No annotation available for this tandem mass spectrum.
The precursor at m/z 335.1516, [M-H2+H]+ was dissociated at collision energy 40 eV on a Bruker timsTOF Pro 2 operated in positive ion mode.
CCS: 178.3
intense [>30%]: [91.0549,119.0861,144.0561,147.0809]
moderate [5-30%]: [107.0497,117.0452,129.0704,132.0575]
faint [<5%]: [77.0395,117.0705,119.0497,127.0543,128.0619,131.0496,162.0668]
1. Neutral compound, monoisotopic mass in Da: 336.1586
2. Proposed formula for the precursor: C19H19N4O2+
3. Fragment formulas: 147.0809 C10H11O+; 144.0561 C8H6N3+; 119.0861 C9H11+; 107.0497 C7H7O+; 91.0549 C7H7+
4. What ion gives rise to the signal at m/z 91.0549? C7H7+
5. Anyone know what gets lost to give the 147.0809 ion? C9H8N4O
6. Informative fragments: 91.0549 = benzyl/tropylium
7. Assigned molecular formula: C19H20N4O2
8. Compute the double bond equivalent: 12
9. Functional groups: amide, phenol, benzene ring, pyridine, pyrazole
10. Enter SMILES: Cc1nn(C)c2ncc(NC(=O)C3CCCc4c(O)cccc43)cc12
